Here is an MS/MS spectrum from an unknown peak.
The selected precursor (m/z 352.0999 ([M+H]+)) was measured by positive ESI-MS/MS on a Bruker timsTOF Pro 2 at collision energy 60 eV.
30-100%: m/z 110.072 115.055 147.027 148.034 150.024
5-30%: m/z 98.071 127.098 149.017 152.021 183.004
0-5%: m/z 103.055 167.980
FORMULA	C15H18ClN5OS
GROUPS	urea, thioether, benzene ring, aryl chloride
SMILES	CCc1nc(CNC(=O)NC2CCSc3ccc(Cl)cc32)n[nH]1
NAME	1-(6-chloro-3,4-dihydro-2H-1-benzothiopyran-4-yl)-3-[(5-ethyl-1H-1,2,4-triazol-3-yl)methyl]urea
